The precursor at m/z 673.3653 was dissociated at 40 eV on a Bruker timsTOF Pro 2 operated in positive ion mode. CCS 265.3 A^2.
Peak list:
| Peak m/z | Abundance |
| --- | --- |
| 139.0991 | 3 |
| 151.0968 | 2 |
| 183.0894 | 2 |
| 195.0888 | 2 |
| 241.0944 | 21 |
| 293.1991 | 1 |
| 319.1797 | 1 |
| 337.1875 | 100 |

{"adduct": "[2M+H]+", "precursor_ion": "C32H49N8O8+", "fragments": "337.1875 C16H25N4O4+", "formula": "C16H24N4O4", "groups": "carboxylic acid, amide", "smiles": "Cc1nnc2n1CC(C(=O)O)N(C(=O)COC1CCCCC1C)C2"}
